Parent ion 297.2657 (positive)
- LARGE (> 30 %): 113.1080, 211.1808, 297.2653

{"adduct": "[M+H]+", "formula": "C16H32N4O", "smiles": "CCC(CC)C(=O)N1CCN(CCN2CCNCC2)CC1", "name": "2-ethyl-1-{4-[2-(piperazin-1-yl)ethyl]piperazin-1-yl}butan-1-one", "instrument": "Bruker timsTOF Pro 2", "collision_energy": "20 eV", "ccs": "172.3"}
